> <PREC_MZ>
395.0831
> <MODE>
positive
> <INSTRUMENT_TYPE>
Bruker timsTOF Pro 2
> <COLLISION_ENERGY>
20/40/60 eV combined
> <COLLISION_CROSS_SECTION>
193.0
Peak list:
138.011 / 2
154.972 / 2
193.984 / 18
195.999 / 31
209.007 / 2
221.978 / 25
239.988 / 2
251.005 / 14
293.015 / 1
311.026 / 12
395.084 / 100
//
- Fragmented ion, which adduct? [M+H]+
- What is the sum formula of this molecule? C18H19ClN2O4S
- Resolved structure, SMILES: O=C(O)CCN(C(=O)c1cnc(-c2ccccc2Cl)s1)C1CCOCC1
- Putative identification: 3-{1-[2-(2-chlorophenyl)-1,3-thiazol-5-yl]-N-(oxan-4-yl)formamido}propanoic acid
